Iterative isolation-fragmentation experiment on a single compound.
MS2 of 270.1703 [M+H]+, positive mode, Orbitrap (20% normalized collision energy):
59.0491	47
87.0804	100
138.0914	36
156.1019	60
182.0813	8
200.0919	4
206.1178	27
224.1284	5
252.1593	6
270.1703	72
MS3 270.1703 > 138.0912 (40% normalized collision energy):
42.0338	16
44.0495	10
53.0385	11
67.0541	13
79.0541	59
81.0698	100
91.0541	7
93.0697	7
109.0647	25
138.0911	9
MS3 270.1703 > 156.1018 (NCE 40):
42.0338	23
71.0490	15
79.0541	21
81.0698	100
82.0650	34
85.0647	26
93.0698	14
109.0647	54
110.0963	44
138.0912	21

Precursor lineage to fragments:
C14H24NO4+ -(C6H12O3)-> C8H12NO+
C14H24NO4+ -(C6H10O2)-> C8H14NO2+
Which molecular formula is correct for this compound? C14H23NO4
Structure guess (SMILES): CCOC(CC)C(=O)N1CCC2(CC1)CC2C(=O)O
